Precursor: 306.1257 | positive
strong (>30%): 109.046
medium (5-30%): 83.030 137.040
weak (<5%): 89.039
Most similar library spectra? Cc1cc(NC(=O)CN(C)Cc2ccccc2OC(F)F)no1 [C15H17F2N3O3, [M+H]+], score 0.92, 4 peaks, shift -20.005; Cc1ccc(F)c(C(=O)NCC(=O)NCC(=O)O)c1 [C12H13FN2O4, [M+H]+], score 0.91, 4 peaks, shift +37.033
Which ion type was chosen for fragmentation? [M+H]+
Identify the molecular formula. C15H16FN3O3
Structure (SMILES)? c1(C2CCN(C(=O)c3cccc(F)c3C)CC2)n[nH]c(=O)o1
Instrument: Bruker timsTOF Pro 2
Which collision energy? 60 eV
CCS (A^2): 172.7
